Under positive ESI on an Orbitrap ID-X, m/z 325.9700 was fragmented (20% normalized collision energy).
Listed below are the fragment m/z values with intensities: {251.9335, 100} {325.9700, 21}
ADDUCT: [M+H]+
FORMULA: C9H12INO2S
SMILES: CCOC(=O)C(C)(C)c1csc(I)n1
